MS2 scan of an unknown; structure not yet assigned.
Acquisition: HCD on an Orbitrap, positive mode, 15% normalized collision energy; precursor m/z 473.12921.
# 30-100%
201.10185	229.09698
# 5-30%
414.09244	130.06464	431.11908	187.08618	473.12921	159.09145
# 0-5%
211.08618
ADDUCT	[M+H]+
FRAGMENTS	431.11908 C20H17F6N2O2+; 414.09244 C20H14F6NO2+; 229.09698 C13H13N2O2+; 201.10185 C12H13N2O+; 130.06464 C9H8N+
FORMULA	C22H18F6N2O3
RDBE	12
SMILES	c1(CC(NC(C)=O)C(=O)OCc2cc(C(F)(F)F)cc(C(F)(F)F)c2)c[nH]c2ccccc12
